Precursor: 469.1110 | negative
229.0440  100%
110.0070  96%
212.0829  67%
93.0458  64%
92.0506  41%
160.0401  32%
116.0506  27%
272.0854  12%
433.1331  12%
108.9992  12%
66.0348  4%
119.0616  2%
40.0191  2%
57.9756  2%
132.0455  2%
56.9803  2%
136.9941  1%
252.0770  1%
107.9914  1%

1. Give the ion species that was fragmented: [M+Cl]-
2. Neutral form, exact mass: 434.1413
3. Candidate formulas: C23H22N4O3S (+0.8 ppm), C21H27N2O4PS (-3.0 ppm), C25H23ClN2O3 (+4.3 ppm), C17H24F2N4O5S (-4.5 ppm), C14H27N8O2PS2 (-4.6 ppm); 115 CHNOPSFCl formulas within 5 ppm
4. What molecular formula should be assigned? C23H22N4O3S
5. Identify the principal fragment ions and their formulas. 229.0440 C12H9N2OS-; 160.0401 C9H6NO2-; 110.0070 C5H4NS-; 93.0458 C5H5N2-; 92.0506 C6H6N-
6. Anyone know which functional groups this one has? amide; thioether; benzene ring; pyridine
7. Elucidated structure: C(CSc1ccc(C(=O)Nc2ccccc2)cn1)NC(=O)CNC(=O)c1ccccc1
8. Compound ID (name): N-PHENYL-6-({2-[2-(PHENYLFORMAMIDO)ACETAMIDO]ETHYL}SULFANYL)PYRIDINE-3-CARBOXAMIDE
9. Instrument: Orbitrap ID-X, MSn scans merged into one pseudo-MS2
10. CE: merged NCE 20/30/40/60
